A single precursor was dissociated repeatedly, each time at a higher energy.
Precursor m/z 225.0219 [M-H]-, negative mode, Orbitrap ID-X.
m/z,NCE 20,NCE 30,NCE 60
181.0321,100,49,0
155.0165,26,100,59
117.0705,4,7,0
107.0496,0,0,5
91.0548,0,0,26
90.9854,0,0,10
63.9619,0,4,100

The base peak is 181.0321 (C9H9O2S-) when the collision energy is low and 63.9619 (O2S-) when it is high.
Q: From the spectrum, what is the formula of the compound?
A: C10H10O4S
Q: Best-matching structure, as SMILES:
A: Cc1ccc2c(c1)CC(C(=O)O)S2(=O)=O
